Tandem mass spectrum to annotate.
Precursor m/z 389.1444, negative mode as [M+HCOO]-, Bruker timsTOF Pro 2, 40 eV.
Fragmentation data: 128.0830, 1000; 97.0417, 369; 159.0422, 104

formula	C15H19F3N4O2
rdbe	7
smiles	CNC(=O)NC1CN(C(=O)NCCc2ccc(C(F)(F)F)cc2)C1
name	3-[(methylcarbamoyl)amino]-N-{2-[4-(trifluoromethyl)phenyl]ethyl}azetidine-1-carboxamide
